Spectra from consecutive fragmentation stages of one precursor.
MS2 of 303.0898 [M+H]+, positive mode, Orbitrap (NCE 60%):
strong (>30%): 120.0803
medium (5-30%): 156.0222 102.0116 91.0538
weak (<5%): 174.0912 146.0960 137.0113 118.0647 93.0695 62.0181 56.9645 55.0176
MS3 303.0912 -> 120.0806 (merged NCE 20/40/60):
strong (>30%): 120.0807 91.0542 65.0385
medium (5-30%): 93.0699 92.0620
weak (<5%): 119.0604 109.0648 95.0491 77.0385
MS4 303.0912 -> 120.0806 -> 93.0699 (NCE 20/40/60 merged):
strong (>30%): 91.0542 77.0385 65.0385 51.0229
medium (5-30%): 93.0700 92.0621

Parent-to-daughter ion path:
C14H15N4O2S+ -(C6H5N3O2S)-> C8H10N+ -(CHN)-> C7H9+
1. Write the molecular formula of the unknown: C14H14N4O2S
2. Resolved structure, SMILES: c1(NC(=O)C2CC(=O)N(c3ccc(C)cc3)C2)nncs1
